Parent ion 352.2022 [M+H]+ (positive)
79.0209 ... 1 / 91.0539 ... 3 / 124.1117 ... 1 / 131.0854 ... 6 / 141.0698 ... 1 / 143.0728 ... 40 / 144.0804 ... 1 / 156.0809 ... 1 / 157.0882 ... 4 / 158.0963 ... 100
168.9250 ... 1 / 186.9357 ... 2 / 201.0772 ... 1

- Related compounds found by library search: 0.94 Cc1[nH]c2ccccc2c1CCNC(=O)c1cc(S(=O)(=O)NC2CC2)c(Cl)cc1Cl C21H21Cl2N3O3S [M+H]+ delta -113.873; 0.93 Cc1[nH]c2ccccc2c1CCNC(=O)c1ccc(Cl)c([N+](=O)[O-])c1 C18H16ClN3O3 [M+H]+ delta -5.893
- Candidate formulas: C13H27ClFN7O (-0.1 ppm), C21H25N3O2 (+0.7 ppm), C14H25N9S (-1.3 ppm); 16 CHNOPSFCl formulas within 5 ppm
- Determine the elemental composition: C21H25N3O2
- Annotate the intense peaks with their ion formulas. 158.0963 C11H12N+, 157.0882 C11H11N+, 143.0728 C10H9N+
- Structure, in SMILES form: Cc1cccc2c(CCN3C(=O)C4CC5CCCCC5N4C3=O)c[nH]c12
- MS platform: Orbitrap ID-X
- Which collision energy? NCE 60%
